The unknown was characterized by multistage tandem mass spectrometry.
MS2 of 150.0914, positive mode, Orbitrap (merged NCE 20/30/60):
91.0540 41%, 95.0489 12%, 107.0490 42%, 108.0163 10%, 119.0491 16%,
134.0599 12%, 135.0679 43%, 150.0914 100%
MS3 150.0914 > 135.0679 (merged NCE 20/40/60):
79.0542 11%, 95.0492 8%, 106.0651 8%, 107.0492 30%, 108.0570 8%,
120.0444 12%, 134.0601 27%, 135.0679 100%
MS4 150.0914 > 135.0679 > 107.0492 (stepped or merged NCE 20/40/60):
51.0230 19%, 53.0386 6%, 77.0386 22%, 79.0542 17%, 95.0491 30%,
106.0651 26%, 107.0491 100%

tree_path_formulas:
C9H12NO+ -(CH3)-> C8H9NO+ -(CH2N)-> C7H7O+
ADDUCT: [M+H-H2O]+
FORMULA: C9H13NO2
NP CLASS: Alkaloids; Tyrosine alkaloids
SMILES: CNCC(O)c1ccc(O)cc1
NAME: (-)-Synephrine
